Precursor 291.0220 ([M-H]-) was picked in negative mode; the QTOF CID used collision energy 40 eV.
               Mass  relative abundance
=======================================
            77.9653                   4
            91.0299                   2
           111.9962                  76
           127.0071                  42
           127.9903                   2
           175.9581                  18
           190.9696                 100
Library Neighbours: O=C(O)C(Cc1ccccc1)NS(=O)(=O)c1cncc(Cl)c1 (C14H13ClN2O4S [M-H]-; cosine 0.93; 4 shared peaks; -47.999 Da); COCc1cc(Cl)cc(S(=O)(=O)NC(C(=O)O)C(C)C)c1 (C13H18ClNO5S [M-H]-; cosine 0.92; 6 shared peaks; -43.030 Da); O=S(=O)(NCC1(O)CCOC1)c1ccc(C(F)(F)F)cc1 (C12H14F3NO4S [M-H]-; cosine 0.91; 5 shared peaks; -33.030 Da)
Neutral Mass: 292.0285
Formula: C10H13ClN2O4S
Fragments: 190.9696 C5H4ClN2O2S-; 175.9581 C5H3ClNO2S-; 111.9962 C5H3ClN-; 77.9653 NO2S-
Groups: carboxylic acid; sulfonamide; pyridine; aryl chloride
Smiles: CCCC(NS(=O)(=O)c1cncc(Cl)c1)C(=O)O
